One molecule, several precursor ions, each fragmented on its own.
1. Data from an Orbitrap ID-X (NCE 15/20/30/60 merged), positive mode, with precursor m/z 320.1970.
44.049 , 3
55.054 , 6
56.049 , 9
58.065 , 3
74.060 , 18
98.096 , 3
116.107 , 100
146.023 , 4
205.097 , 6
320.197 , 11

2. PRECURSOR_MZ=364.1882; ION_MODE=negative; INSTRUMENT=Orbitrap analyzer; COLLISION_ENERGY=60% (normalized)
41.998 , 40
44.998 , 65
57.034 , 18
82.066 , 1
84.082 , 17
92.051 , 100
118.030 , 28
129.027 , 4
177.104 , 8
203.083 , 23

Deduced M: 319.1897 from 320.1970 as [M+H]+; 319.1900 from 364.1882 as [M+HCOO]-.
Q: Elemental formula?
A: C17H25N3O3
Q: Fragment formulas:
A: from the [M+H]+ precursor, 205.097 C11H13N2O2+, 116.107 C6H14NO+, 74.060 C3H8NO+, 56.049 C3H6N+, 55.054 C4H7+
Q: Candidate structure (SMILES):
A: CCCNC(=O)c1cccc(NC(=O)N2CCOCC(C)C2)c1
